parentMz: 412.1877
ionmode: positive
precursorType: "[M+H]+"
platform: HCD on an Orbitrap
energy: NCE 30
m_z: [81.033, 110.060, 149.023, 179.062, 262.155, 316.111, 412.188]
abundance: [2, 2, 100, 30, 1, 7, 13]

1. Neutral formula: C22H25N3O5
2. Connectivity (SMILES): c12ccc(C(=O)N3CCC(c4nc(C(=O)N5CCCC5)c(C)o4)CC3)cc1OCO2
3. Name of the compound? 1-(2H-1,3-BENZODIOXOLE-5-CARBONYL)-4-[5-METHYL-4-(PYRROLIDINE-1-CARBONYL)-1,3-OXAZOL-2-YL]PIPERIDINE
